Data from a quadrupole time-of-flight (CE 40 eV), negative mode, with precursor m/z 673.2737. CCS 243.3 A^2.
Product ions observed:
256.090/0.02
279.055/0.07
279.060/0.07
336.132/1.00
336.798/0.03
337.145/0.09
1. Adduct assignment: [2M-H]-
2. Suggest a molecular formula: C17H18F3N3O
